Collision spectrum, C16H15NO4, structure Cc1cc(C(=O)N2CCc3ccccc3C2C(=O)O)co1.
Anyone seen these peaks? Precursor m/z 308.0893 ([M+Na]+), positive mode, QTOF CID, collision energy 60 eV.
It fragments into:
79.0536 [0.380] = C6H7+, 91.0553 [0.191] = C7H7+, 105.0348 [0.128] = C7H5O+, 105.0700 [0.656] = C8H9+
107.0480 [0.173] = C7H7O+, 117.0574 [0.146] = C8H7N+, 132.0812 [1.000] = C9H10N+
